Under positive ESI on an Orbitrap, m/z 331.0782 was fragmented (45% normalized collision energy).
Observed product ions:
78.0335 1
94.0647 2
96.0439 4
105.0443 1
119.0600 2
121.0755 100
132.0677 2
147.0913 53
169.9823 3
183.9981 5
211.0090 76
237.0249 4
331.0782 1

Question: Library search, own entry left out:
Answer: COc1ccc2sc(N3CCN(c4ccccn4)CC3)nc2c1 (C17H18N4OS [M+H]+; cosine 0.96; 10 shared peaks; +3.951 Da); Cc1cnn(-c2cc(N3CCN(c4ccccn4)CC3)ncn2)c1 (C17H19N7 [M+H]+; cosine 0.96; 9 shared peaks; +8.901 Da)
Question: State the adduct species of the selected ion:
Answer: [M+H]+
Question: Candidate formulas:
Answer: C16H15ClN4S (+1.0 ppm), C13H15F5O2S (-1.1 ppm), C12H16FN4O2PS (-1.9 ppm), C19H8F2N4 (-2.4 ppm); 41 CHNOPSFCl formulas within 5 ppm
Question: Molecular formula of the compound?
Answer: C16H15ClN4S
Question: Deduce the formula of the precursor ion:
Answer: C16H16ClN4S+
Question: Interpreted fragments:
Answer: 237.0249 C11H10ClN2S+; 211.0090 C9H8ClN2S+; 169.9823 C7H5ClNS+; 147.0913 C9H11N2+; 121.0755 C7H9N2+
Question: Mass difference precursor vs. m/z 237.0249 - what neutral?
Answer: C5H6N2
Question: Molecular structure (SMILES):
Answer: Clc1cccc2sc(N3CCN(c4ccccn4)CC3)nc12
